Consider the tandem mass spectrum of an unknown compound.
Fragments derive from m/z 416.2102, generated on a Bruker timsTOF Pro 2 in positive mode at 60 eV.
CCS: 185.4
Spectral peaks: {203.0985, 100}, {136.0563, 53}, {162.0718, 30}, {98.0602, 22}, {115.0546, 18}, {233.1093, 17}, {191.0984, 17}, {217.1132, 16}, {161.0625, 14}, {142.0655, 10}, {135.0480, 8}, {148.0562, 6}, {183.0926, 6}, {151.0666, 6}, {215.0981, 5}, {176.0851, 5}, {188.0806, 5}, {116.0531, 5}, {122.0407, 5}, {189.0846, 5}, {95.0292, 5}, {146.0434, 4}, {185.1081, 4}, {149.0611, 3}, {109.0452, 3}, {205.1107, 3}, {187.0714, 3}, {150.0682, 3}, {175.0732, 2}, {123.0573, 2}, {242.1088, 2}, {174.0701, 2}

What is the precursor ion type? [M+H]+. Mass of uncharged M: 415.2020. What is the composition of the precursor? C21H27FN5O3+. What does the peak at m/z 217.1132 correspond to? C13H14FN2+. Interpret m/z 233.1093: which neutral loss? C8H13N3O2. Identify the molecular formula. C21H26FN5O3. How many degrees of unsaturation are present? 11. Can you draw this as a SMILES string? COCCc1nc(CN2CCOCC2c2c(C)nn(-c3ccccc3F)c2C)no1.
